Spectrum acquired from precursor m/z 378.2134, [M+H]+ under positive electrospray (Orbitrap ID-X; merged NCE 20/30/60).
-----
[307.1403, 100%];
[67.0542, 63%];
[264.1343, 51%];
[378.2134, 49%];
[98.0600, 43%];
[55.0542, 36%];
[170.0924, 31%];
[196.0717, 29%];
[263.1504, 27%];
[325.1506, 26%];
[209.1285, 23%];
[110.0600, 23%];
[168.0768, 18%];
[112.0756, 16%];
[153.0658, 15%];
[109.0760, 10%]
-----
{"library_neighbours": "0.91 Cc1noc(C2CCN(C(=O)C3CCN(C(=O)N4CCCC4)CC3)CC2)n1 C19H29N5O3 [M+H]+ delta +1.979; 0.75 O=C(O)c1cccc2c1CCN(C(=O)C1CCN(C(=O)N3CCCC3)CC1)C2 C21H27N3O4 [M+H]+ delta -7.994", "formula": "C18H27N5O4", "fragments": "307.1403 C14H19N4O4+, 264.1343 C13H18N3O3+, 98.0600 C5H8NO+, 67.0542 C5H7+, 55.0542 C4H7+", "smiles": "O=C(C1CCN(C(=O)N2CCCC2)CC1)N1CCC(c2n[nH]c(=O)o2)CC1"}
